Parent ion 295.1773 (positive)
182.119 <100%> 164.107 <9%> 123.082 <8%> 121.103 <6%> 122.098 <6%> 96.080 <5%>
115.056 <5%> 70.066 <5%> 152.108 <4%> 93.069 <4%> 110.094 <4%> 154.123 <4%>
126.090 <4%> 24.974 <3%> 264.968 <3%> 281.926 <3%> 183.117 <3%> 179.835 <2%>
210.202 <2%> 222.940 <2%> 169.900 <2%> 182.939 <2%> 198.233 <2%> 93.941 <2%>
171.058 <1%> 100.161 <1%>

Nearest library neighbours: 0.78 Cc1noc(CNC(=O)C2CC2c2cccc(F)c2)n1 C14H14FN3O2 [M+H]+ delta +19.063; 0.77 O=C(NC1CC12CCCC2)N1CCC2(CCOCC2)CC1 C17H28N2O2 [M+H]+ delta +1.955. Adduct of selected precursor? [M+H]+. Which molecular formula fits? C14H22N4O3. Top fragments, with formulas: 182.119 C10H16NO2+; 123.082 C8H11O+; 122.098 C8H12N+; 121.103 C9H13+; 96.080 C6H10N+. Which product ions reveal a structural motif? 70.066 = pyrrolinium (proline/pyrrolidine immonium). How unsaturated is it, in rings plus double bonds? 6. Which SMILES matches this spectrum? Cc1nonc1CNC(=O)N1CCC(C2CCOCC2)C1. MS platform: Bruker timsTOF Pro 2. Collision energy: stepped 20/40/60 eV. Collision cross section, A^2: 245.4.
